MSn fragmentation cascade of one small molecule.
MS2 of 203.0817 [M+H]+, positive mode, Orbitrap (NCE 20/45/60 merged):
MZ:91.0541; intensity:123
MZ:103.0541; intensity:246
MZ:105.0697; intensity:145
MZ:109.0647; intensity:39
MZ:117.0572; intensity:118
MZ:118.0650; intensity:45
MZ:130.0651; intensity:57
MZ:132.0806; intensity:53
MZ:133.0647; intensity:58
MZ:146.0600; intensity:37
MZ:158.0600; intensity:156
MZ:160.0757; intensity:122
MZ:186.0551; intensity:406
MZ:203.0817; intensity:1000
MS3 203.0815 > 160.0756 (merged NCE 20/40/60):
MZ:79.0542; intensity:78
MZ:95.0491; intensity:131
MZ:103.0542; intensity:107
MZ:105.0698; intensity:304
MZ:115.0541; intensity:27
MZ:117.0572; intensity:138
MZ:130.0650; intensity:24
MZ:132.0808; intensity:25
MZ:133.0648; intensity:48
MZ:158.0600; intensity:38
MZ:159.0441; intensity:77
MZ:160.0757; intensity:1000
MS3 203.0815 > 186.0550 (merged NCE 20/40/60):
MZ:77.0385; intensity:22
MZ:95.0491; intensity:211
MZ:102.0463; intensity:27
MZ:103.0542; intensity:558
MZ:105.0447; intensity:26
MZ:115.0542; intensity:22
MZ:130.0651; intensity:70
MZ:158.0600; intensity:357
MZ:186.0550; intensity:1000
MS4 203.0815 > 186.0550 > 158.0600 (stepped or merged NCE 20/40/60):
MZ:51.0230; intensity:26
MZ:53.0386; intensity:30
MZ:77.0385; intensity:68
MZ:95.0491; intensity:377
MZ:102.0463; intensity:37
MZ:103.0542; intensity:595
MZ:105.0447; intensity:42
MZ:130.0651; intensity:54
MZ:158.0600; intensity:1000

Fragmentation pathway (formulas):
C11H11N2O2+ -(CHNO)-> C10H10NO+
C11H11N2O2+ -(H3N)-> C11H8NO2+ -(CO)-> C10H8NO+
Formula: C11H10N2O2
Name: Tolimidone
Smiles: Cc1cccc(Oc2cnc(=O)[nH]c2)c1
